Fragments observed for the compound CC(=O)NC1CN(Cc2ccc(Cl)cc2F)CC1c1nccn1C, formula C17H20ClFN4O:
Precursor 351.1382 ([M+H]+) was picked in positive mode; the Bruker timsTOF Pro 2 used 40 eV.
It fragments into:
121.0764 : 100 = C7H9N2+; 143.0062 : 62 = C7H5ClF+; 135.0923 : 9; 109.0768 : 6; 180.1139 : 6 = C9H14N3O+; 292.1020 : 6 = C15H16ClFN3+
210.0489 : 6 = C11H10ClFN+; 148.0873 : 4 = C8H10N3+; 83.0607 : 4 = C4H7N2+; 138.1030 : 4 = C7H12N3+; 192.1141 : 3; 150.1031 : 3 = C8H12N3+
309.1283 : 3 = C15H19ClFN4+; 124.0874 : 3 = C6H10N3+; 290.0866 : 3 = C15H14ClFN3+; 351.1387 : 3 = C17H21ClFN4O+; 263.0755 : 2 = C14H13ClFN2+; 166.0977 : 2 = C8H12N3O+
